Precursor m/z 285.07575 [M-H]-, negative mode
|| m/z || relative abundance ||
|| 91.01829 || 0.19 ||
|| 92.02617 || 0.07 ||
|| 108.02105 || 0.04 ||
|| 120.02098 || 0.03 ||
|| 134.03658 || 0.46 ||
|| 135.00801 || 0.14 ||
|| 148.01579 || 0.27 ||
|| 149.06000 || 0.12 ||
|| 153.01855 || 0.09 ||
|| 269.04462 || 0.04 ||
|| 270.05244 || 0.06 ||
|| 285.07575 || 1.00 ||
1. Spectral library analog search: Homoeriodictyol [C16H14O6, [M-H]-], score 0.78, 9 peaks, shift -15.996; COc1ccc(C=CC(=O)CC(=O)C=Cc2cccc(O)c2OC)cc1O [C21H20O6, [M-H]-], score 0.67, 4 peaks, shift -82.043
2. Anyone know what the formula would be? C16H14O5
3. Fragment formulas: 270.05244 C15H10O5-; 269.04462 C15H9O5-; 149.06000 C9H9O2-; 135.00801 C7H3O3-; 134.03658 C8H6O2-; 108.02105 C6H4O2-; 92.02617 C6H4O-; 91.01829 C6H3O-
4. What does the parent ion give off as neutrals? CH3 (a methyl radical) to 270.05244
5. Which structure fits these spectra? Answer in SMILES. COc1cc(C=CC(=O)c2ccc(O)cc2O)ccc1O
6. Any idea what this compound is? Homobutein
7. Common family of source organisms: Fabaceae
8. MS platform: Orbitrap ID-X
9. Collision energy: NCE 20/45/60 merged
